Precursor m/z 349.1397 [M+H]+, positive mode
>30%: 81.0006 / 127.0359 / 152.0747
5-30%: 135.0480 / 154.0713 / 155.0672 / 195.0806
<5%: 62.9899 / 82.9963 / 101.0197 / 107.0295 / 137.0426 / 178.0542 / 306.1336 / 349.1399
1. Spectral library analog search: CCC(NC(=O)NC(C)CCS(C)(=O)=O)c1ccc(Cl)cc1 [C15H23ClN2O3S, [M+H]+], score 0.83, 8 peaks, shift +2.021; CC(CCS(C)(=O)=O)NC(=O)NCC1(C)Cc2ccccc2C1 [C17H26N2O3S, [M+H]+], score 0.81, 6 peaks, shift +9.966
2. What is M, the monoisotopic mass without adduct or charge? 348.1319
3. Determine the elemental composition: C15H22F2N2O3S
4. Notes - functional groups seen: sulfone; urea; benzene ring; aryl fluoride
5. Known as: 1-[1-(2,4-difluorophenyl)propyl]-3-(4-methanesulfonylbutan-2-yl)urea
6. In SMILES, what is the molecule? CCC(NC(=O)NC(C)CCS(C)(=O)=O)c1ccc(F)cc1F
7. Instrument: Bruker timsTOF Pro 2
8. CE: stepped 20/40/60 eV
9. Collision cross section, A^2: 175.9
